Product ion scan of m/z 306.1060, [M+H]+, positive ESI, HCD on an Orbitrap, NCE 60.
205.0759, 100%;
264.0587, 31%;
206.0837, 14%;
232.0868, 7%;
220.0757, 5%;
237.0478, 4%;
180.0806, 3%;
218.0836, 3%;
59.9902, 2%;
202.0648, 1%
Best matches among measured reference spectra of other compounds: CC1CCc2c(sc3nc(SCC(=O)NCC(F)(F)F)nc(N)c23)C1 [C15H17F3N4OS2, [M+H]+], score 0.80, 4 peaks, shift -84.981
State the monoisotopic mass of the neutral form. 305.0987
Formulas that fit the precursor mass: C18H15N3S (+0.2 ppm), C10H11N9O3 (+0.8 ppm), C16H17FNO2P (+2.1 ppm); 20 CHNOPSFCl formulas within 5 ppm
Suggest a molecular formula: C18H15N3S
Precursor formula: C18H16N3S+
Parent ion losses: C3H6 (propene) to 264.0587
Groups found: thioether; benzene ring
Proposed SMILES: CCCSc1nnc2c3ccccc3c3ccccc3c2n1
